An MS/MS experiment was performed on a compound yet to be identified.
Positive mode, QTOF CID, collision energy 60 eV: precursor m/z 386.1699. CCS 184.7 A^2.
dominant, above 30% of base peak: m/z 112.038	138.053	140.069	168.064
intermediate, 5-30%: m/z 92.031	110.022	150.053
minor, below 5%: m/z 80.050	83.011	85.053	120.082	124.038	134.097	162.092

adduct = [M+H]+
precursor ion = C18H23F3N3O3+
fragments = 168.064 C6H9F3NO+, 150.053 C6H7F3N+, 140.069 C5H9F3N+, 138.053 C5H7F3N+, 124.038 C4H5F3N+, 112.038 C3H5F3N+, 110.022 C3H3F3N+, 92.031 C3H4F2N+
formula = C18H22F3N3O3
smiles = O=C(C1COCCN1CC(F)(F)F)N1CCN(c2ccc(C)cc2)C(=O)C1
